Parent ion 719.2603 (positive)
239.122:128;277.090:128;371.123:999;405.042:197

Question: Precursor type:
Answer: [2M+Na]+
Question: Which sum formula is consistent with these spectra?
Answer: C17H21ClN4O2
Question: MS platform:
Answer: Bruker timsTOF Pro 2
Question: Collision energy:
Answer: 60 eV
Question: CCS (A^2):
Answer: 243.8
